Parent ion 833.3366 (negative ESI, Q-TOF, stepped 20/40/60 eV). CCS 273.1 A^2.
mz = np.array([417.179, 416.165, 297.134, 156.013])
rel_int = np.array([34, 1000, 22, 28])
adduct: [2M-H]-
neutral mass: 417.1722
formula: C21H27N3O4S
precursor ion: C42H53N6O8S2-
smiles: CCC(CO)N1CCN(S(=O)(=O)c2cccc(C(=O)Nc3ccccc3)c2)CC1
